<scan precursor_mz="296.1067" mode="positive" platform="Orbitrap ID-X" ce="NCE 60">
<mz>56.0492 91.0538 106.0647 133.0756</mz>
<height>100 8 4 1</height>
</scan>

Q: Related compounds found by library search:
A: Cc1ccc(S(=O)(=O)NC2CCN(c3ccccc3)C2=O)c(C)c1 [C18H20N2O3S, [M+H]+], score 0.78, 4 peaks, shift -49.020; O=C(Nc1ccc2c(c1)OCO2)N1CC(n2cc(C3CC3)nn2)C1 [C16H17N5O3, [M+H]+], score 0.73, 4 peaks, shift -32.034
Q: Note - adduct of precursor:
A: [M+H]+
Q: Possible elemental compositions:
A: C11H11F2N7O (+0.4 ppm), C13H17N3O3S (+1.2 ppm), C13H15ClFN5 (-2.0 ppm), C14H10FN7 (+4.2 ppm), C10H15F6NO2 (-4.3 ppm); 19 CHNOPSFCl formulas within 5 ppm
Q: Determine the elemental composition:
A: C13H17N3O3S
Q: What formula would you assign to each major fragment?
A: 91.0538 C7H7+; 56.0492 C3H6N+
Q: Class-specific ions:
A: 91.0538 = benzyl/tropylium
Q: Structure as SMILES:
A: CS(=O)(=O)CCC(N)c1nc(Cc2ccccc2)no1
